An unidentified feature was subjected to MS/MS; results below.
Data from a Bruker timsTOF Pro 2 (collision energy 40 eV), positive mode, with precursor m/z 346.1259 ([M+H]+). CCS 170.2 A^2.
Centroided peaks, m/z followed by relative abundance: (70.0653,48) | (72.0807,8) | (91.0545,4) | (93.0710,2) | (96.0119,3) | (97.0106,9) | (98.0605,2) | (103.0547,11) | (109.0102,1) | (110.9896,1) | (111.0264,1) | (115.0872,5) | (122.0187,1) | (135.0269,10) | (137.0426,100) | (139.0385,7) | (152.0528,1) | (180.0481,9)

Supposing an [M+H]+ ion, M works out to 346.1259 - 1.0073 = 345.1186 Da.
formula_candidates=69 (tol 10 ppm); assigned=C14H23N3O3S2; error=+1.6 ppm; rdbe=5
Candidate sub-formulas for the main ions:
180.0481 C9H10NOS+, loss of C5H14N2O2S
137.0426 C8H9S+, loss of C6H15N3O3S
135.0269 C8H7S+, loss of C6H17N3O3S
115.0872 C5H11N2O+, loss of C9H13NO2S2
97.0106 C5H5S+, loss of C9H19N3O3S
72.0807 C4H10N+, loss of C10H14N2O3S2
70.0653 C4H8N+, loss of C10H16N2O3S2; pyrrolinium (proline/pyrrolidine immonium)
The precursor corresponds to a C14H23N3O3S2 species with structure CC(C)(CNC(=O)N1CCCC1c1cccs1)NS(C)(=O)=O.
Other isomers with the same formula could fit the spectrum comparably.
